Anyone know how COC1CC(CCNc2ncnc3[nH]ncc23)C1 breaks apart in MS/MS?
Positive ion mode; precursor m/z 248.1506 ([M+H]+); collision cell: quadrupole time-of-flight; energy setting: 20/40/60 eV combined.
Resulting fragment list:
248.1508, 100; 216.1246, 21; 190.1085, 15; 174.0778, 2; 161.0850, 3; 148.0623, 46; 136.0621, 16; 119.0355, 13; 109.0509, 3; 81.0698, 8; 79.0542, 7; 77.0385, 3
Collision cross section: 155.9
